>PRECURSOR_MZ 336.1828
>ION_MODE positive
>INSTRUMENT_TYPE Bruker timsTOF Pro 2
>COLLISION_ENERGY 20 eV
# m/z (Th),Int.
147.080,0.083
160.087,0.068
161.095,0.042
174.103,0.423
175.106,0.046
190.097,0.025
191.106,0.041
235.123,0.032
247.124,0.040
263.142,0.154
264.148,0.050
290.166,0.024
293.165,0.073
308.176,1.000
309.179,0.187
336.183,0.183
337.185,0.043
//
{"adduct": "[M+H]+", "neutral_mass": "335.1746", "precursor_ion": "C19H22N5O+", "formula": "C19H21N5O", "smiles": "c1(-n2nnnc2N2CCOC(C)(c3ccccc3)C2)ccc(C)cc1"}
